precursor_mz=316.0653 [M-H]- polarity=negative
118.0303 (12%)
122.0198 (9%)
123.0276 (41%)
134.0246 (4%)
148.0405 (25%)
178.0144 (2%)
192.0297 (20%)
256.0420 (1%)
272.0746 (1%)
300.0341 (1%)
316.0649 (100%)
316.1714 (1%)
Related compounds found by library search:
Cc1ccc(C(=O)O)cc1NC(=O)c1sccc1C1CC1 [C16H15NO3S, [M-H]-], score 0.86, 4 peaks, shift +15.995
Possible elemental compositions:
C8H17ClFN5O3S (+0.3 ppm), C16H15NO4S (+1.3 ppm), C16H13ClFN3O (-1.7 ppm); 56 CHNOPSFCl formulas within 10 ppm
Formula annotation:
C16H15NO4S
Which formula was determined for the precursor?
C16H14NO4S-
Interpreted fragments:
192.0297 C9H6NO4-, 148.0405 C8H6NO2-, 123.0276 C7H7S-
Putative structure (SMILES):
C1CC1c1ccsc1C(=O)Nc1ccc(C(=O)O)c(OC)c1
MS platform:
Bruker timsTOF Pro 2
Energy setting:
20/40/60 eV combined
Collision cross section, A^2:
177.3
